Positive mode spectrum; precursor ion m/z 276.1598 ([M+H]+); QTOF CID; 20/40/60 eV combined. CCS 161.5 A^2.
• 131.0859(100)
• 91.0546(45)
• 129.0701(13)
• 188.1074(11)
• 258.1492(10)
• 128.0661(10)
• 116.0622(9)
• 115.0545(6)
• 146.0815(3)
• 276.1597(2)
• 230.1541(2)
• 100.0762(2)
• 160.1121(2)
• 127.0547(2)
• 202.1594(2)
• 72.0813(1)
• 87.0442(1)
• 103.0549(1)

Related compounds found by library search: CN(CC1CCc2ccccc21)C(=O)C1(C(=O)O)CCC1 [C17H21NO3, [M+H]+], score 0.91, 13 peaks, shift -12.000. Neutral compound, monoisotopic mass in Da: 275.1521. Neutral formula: C16H21NO3. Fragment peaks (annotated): 131.0859 C10H11+, 129.0701 C10H9+, 91.0546 C7H7+. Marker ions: 91.0546 = benzyl/tropylium. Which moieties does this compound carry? carboxylic acid; amide; benzene ring. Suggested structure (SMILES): CN(CC1CCc2ccccc21)C(=O)C(C)(C)C(=O)O.
